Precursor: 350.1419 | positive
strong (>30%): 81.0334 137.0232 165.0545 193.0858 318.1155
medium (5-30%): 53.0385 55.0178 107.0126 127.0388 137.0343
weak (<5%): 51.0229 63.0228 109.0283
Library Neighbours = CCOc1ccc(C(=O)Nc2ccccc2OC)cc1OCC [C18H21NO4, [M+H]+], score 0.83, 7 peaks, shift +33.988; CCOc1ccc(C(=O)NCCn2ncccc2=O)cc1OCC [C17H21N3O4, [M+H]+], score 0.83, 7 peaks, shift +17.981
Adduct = [M+H]+
Candidate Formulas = C18H23NO4S (-0.4 ppm), C16H17F2N5O2 (-1.2 ppm), C10H25ClFN5O3S (-1.3 ppm), C13H26F3NO2S2 (-3.1 ppm), C11H20F5N5S (-3.8 ppm); 32 CHNOPSFCl formulas within 5 ppm
Formula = C18H23NO4S
Fragments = 318.1155 C17H20NO3S+; 193.0858 C11H13O3+; 165.0545 C9H9O3+
Neutral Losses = CH4O (methanol) to 318.1155
Smiles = CCOc1ccc(C(=O)NCC(OC)c2ccsc2)cc1OCC
Instrument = Orbitrap ID-X, MSn scans merged into one pseudo-MS2
Collision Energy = stepped or merged NCE 15/20/40/60
